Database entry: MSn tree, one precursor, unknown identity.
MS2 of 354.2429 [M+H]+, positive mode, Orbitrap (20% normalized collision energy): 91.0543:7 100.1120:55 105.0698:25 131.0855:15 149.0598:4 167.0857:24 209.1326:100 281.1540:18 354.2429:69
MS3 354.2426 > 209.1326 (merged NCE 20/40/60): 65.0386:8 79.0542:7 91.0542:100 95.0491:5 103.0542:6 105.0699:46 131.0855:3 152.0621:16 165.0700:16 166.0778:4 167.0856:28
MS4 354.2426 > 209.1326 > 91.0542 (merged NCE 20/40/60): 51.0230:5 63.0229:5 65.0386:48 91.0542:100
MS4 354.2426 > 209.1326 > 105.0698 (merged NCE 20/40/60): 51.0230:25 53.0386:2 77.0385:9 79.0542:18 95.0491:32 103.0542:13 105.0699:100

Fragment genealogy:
C23H32NO2+ -(C7H15NO2)-> C16H17+
Q: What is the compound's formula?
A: C23H31NO2
Q: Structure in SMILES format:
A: CCCC(C(=O)OCCN(CC)CC)(c1ccccc1)c1ccccc1
Q: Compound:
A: proadifen
